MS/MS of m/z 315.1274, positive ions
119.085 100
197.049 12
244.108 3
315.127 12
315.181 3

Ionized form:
[M+H]+
Formulas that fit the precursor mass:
C16H18N4OS (0.0 ppm), C14H20FN2O3P (+1.8 ppm), C8H22N6O3S2 (+2.0 ppm), C11H18F4N4S (+4.1 ppm); 23 CHNOPSFCl formulas within 5 ppm
Formula:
C16H18N4OS
Annotate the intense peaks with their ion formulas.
197.049 C7H9N4OS+; 119.085 C9H11+
Neutral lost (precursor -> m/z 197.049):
C9H10
Best-matching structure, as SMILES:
c1(CSc2n[nH]c3nc(=O)c(C)c(C)n23)cc(C)ccc1C
MS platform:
Orbitrap ID-X
Energy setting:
NCE 30%
